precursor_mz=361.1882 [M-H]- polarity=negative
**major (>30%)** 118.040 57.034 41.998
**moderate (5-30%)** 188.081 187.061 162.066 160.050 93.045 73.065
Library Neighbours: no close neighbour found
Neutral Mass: 362.1954
Formula: C18H26N4O4
Smiles: CC(C)C(=O)Nc1ncccc1C(=O)NC1CN(C(=O)OC(C)(C)C)C1
Instrument: Orbitrap ID-X
Collision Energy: NCE 60%
